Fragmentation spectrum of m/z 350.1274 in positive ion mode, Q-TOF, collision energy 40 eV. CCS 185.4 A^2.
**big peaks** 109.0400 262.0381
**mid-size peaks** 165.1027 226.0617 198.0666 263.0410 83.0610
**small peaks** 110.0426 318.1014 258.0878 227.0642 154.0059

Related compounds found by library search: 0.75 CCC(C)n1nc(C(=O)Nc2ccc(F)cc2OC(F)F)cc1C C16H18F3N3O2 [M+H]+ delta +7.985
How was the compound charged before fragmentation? [M+H]+
Uncharged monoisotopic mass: 349.1193
Formulas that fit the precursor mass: C13H21F2N5S2 (-1.5 ppm), C17H20ClN3O3 (+2.3 ppm), C12H26ClF2N3S2 (-6.7 ppm), C10H19N7O5S (+9.4 ppm); 81 CHNOPSFCl formulas within 10 ppm
Which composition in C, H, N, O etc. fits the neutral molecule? C17H20ClN3O3
Substructure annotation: ester; amide; methoxy; benzene ring; pyrazole; aryl chloride
SMILES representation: COC(=O)c1cccc(NC(=O)c2cnn(CC(C)C)c2C)c1Cl
